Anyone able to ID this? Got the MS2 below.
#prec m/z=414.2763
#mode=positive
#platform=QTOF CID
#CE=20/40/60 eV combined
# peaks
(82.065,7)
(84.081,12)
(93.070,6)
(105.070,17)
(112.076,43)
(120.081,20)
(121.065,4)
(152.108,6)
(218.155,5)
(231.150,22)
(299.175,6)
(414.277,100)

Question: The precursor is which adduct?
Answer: [M+H]+
Question: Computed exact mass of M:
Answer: 413.2678
Question: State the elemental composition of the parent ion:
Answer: C24H36N3O3+
Question: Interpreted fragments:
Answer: 231.150 C14H19N2O+, 120.081 C8H10N+, 112.076 C6H10NO+
Question: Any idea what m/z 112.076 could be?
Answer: C6H10NO+
Question: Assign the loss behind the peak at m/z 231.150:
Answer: C10H17NO2
Question: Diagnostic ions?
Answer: 84.081 = tetrahydropyridinium (piperidine type)
Question: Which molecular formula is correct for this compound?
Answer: C24H35N3O3
Question: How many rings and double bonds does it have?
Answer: 9
Question: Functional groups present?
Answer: amide, tertiary amine, benzene ring, piperidine, morpholine
Question: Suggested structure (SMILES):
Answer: CC1CN(Cc2ccccc2CNC(=O)C2CCN(C(=O)C3CC3)CC2)CC(C)O1
